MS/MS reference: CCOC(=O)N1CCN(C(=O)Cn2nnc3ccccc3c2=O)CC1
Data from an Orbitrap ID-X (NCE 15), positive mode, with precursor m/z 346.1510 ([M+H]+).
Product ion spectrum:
strong (30-100%): m/z 171.1127 [C8H15N2O2+]	318.1446	134.0598	199.1075 [C9H15N2O3+]	132.0442
medium (5-30%): m/z 157.0969 [C7H13N2O2+]	290.1500	150.0547
